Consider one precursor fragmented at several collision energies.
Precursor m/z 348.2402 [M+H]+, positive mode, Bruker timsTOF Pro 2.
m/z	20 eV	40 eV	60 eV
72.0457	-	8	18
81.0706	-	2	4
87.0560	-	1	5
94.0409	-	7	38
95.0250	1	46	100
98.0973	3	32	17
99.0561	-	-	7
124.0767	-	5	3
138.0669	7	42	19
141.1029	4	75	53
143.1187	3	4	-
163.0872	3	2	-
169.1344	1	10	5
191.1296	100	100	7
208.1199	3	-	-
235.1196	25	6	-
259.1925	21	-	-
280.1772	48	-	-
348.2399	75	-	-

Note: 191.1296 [C10H15N4+] is the top peak at low CE, replaced by 95.0250 [C4H3N2O+] once the energy is high.
1. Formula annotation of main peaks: 280.1772 C13H22N5O2+, 259.1925 C15H23N4+, 235.1196 C11H15N4O2+, 191.1296 C10H15N4+, 169.1344 C9H17N2O+, 141.1029 C7H13N2O+, 138.0669 C6H8N3O+, 98.0973 C6H12N+
2. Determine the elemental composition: C18H29N5O2
3. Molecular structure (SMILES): CN(C)C(=O)N1CCN(C(=O)c2ccnn2C2CCCC2)C(C)(C)C1
